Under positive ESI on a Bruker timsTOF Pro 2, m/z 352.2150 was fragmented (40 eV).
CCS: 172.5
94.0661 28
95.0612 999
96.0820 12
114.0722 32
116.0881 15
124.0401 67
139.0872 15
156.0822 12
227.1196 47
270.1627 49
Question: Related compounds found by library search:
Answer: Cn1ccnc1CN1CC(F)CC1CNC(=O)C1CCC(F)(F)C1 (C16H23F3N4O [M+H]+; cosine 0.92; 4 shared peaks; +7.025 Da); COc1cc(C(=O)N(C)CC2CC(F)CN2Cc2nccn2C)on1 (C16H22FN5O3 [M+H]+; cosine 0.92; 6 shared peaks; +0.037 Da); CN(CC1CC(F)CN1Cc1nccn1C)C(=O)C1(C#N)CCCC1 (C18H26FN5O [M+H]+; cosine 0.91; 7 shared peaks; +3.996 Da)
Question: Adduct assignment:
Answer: [M+H]+
Question: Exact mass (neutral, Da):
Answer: 351.2071
Question: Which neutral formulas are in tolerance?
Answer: C16H33NO5S (-0.6 ppm), C17H26FN5O2 (+1.9 ppm), C15H31FN3O3P (-2.8 ppm), C20H25N5O (+5.2 ppm); 26 CHNOPSFCl formulas within 10 ppm
Question: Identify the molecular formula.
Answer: C17H26FN5O2
Question: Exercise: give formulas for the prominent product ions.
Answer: 270.1627 C13H21FN3O2+; 227.1196 C11H16FN2O2+; 124.0401 C6H6NO2+; 114.0722 C6H9FN+
Question: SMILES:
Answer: CN1CC(C(=O)N(C)CC2CC(F)CN2Cc2nccn2C)CC1=O
